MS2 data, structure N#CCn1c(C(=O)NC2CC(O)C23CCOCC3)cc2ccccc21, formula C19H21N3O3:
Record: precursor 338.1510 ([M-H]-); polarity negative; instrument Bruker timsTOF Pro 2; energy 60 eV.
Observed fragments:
65.0248(2),116.0493(100) = C8H6N-,153.0441(7) = C10H5N2-,155.0629(50) = C10H7N2-,227.1331(3).
